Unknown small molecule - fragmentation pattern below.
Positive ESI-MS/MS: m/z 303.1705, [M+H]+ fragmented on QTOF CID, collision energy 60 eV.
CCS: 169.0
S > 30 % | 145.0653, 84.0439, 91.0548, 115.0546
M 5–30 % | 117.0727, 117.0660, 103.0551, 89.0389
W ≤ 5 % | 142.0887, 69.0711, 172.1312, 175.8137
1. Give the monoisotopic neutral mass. 302.1630
2. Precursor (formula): C17H23N2O3+
3. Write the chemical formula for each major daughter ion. 145.0653 C10H9O+; 117.0727 C9H9+; 115.0546 C9H7+; 91.0548 C7H7+; 84.0439 C4H6NO+
4. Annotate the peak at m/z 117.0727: C9H9+
5. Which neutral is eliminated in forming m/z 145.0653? C7H14N2O2
6. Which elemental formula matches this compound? C17H22N2O3
7. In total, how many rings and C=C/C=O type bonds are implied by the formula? 8
8. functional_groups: urea; benzene ring; morpholine; furan
9. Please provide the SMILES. Cc1oc2ccccc2c1CNC(=O)N1CC(C)OC(C)C1
